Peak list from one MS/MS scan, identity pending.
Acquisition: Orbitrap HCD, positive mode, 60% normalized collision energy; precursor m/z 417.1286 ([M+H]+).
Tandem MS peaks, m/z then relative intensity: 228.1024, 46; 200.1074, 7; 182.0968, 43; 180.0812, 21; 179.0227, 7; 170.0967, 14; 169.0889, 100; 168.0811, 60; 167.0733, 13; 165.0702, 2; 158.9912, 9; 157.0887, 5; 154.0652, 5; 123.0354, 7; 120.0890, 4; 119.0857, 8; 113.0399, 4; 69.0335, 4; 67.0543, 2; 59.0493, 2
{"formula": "C21H21FN2O4S", "smiles": "CN(C1CCc2c(c3ccccc3n2CC(=O)O)C1)S(=O)(=O)c1ccc(F)cc1"}
